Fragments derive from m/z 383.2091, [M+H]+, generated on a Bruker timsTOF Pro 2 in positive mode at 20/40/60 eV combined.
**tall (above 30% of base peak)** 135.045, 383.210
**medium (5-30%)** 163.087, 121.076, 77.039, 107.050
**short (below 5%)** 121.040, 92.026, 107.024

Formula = C21H26N4O3
Fragments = 163.087 C9H11N2O+, 135.045 C8H7O2+, 121.076 C7H9N2+, 121.040 C6H5N2O+, 107.050 C7H7O+, 77.039 C6H5+
Smiles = COc1ccc(C(=O)N2CCN(C(=O)c3cnc4n3C(C)CCC4)CC2)cc1
